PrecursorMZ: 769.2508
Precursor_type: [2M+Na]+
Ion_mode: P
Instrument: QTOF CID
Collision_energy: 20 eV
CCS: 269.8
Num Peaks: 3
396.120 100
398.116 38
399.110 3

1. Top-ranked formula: C18H20ClN5O2
